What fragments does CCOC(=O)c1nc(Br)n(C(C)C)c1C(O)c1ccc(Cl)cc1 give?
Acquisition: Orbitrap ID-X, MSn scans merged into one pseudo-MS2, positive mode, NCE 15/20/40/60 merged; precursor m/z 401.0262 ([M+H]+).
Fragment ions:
high (30-100%): 155.0603 / 164.0262 / 189.0214 / 190.0292 / 268.9474 [C10H7BrClN2+] / 340.9685 [C13H11BrClN2O2+] / 383.0156 [C16H17BrClN2O2+]
mid (5-30%): 163.0183 / 171.0554 / 231.9631 / 233.9787 / 261.9734 / 277.9685 [C11H7BrN2O2+] / 310.9945 [C13H13BrClN2+] / 312.9374 [C11H7BrClN2O2+] / 354.9842 [C14H13BrClN2O2+]
